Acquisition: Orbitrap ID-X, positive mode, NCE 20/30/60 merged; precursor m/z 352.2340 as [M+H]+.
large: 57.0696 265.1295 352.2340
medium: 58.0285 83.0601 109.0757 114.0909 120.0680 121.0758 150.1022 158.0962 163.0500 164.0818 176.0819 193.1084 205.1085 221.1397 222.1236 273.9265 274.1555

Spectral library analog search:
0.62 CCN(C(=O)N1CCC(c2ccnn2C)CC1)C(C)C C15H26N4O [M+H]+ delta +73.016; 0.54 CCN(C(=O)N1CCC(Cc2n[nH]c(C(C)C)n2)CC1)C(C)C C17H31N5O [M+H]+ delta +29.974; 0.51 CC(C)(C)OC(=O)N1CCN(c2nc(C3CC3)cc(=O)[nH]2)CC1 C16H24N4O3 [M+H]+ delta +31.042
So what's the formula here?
C17H29N5O3
Label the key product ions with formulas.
265.1295 C12H17N4O3+; 205.1085 C10H13N4O+; 176.0819 C9H10N3O+; 164.0818 C8H10N3O+; 121.0758 C7H9N2+; 83.0601 C4H7N2+; 58.0285 C2H4NO+; 57.0696 C4H9+
Candidate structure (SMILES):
CC(C)CN(C)C(=O)N1CC(NC(=O)COC)C(c2nccn2C)C1
